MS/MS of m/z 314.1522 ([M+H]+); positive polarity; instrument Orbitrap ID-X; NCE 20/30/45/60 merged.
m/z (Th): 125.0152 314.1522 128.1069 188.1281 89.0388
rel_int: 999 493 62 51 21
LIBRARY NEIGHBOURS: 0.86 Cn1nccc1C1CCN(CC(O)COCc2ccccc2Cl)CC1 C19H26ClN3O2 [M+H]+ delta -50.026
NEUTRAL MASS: 313.1445
FORMULA: C16H24ClNO3
FRAGMENTS: 188.1281 C9H18NO3+; 128.1069 C7H14NO+; 125.0152 C7H6Cl+
DIAGNOSTIC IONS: 125.0152 = chlorobenzyl
SMILES: CC1CN(CC(O)COCc2ccc(Cl)cc2)CC(C)O1
